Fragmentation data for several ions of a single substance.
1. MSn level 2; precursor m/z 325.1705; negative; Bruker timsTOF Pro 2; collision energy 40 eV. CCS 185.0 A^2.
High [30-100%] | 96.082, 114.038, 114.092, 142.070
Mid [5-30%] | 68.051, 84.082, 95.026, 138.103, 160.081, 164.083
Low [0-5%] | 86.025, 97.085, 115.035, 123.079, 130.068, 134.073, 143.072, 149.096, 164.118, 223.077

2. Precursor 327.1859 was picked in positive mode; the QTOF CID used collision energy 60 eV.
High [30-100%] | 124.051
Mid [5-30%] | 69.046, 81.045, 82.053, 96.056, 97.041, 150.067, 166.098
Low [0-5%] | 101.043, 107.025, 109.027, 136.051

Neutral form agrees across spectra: 326.1778 from 325.1705 as [M-H]-; 326.1786 from 327.1859 as [M+H]+.
formula: C15H26N4O2S
fragments: from the [M-H]- precursor, 164.083 C8H10N3O-; 142.070 C7H12NS-; 114.092 C6H12NO-; 114.038 C5H8NS-; 96.082 C6H10N-
name: 1-(2-hydroxyethyl)-3-[1-methyl-3-(propan-2-yl)-1H-pyrazol-4-yl]-1-(thian-4-yl)urea
smiles: C(=O)(Nc1cn(C)nc1C(C)C)N(CCO)C1CCSCC1
